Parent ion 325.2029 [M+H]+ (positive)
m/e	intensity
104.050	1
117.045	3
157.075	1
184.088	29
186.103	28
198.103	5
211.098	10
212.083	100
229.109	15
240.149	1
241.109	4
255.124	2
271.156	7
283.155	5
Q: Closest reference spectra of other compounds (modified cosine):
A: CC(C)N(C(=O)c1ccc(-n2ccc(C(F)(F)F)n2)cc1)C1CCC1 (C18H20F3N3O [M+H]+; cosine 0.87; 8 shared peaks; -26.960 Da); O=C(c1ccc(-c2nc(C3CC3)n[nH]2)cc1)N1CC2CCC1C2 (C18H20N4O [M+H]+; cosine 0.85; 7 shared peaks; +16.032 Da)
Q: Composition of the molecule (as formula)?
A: C19H24N4O
Q: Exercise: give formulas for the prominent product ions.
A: 283.155 C16H19N4O+, 271.156 C15H19N4O+, 241.109 C13H13N4O+, 229.109 C12H13N4O+, 212.083 C12H10N3O+, 211.098 C12H11N4+, 186.103 C11H12N3+, 184.088 C11H10N3+
Q: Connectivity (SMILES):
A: CC(C)N(C(=O)c1ccc(-c2nc(C3CC3)n[nH]2)cc1)C1CCC1
Q: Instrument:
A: Bruker timsTOF Pro 2
Q: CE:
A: 40 eV
Q: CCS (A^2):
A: 187.8
